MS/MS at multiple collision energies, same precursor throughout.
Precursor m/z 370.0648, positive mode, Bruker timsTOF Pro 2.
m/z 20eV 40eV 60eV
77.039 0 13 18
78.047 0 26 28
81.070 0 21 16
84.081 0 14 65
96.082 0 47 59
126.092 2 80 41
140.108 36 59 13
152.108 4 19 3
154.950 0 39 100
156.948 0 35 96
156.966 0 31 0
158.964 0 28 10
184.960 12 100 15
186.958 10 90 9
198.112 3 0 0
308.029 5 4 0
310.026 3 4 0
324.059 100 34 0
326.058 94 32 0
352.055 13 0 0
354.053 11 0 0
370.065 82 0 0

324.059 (C15H19BrNO2+) rules the low-energy spectrum, and 154.950 (C6H4Br+) rules the high-energy one.
Determine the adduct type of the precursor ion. [M+H]+. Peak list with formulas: 352.055 C16H19BrNO3+; 324.059 C15H19BrNO2+; 184.960 C7H6BrO+; 156.966 C6H6Br+; 154.950 C6H4Br+; 152.108 C9H14NO+; 140.108 C8H14NO+; 126.092 C7H12NO+. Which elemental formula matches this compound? C16H20BrNO4. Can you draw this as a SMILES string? C(Oc1cccc(Br)c1)C(=O)N1CCCC(CCC(=O)O)C1. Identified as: 3-{1-[2-(3-bromophenoxy)acetyl]piperidin-3-yl}propanoic acid.
